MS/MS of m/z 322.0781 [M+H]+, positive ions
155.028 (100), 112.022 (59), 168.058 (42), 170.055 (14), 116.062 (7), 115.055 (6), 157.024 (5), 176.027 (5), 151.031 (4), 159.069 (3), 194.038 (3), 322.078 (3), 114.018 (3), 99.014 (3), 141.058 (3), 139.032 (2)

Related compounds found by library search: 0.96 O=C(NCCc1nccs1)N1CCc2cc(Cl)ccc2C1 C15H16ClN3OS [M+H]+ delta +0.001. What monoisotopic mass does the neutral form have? 321.0703. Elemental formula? C15H16ClN3OS. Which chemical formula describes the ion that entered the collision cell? C15H17ClN3OS+. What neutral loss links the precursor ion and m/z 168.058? C6H6N2OS. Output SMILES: O=C(NCCc1nccs1)N1CCc2c(Cl)cccc2C1. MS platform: Bruker timsTOF Pro 2. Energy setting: 20/40/60 eV combined. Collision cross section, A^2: 175.1.
